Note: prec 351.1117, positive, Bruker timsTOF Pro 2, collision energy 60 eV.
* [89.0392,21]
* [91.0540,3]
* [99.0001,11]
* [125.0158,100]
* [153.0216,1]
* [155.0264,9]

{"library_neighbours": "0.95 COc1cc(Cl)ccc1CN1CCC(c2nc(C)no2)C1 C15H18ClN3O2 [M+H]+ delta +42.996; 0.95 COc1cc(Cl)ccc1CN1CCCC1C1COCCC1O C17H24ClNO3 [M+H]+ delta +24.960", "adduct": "[M+H]+", "neutral_mass": "350.1033", "formula": "C17H19ClN2O4", "precursor_ion": "C17H20ClN2O4+", "smiles": "COc1cc(Cl)ccc1Cn1cc(C2OCCCC2C(=O)O)cn1"}
